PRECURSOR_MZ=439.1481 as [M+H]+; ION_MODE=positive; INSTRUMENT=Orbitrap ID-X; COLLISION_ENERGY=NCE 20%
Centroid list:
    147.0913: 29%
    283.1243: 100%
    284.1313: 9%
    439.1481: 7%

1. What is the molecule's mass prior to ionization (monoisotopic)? 438.1413
2. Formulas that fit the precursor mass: C24H23FN2O3S (-1.2 ppm), C11H19F5N8O5 (+2.2 ppm), C16H32Cl2O9 (-3.5 ppm), C17H28FN2O6PS (+4.2 ppm); 127 CHNOPSFCl formulas within 5 ppm
3. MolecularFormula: C24H23FN2O3S
4. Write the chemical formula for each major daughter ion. 283.1243 C17H16FN2O+; 147.0913 C9H11N2+
5. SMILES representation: Cc1ccc(S(=O)(=O)N2CCCc3cc(NC(=O)Cc4ccc(F)cc4)ccc32)cc1
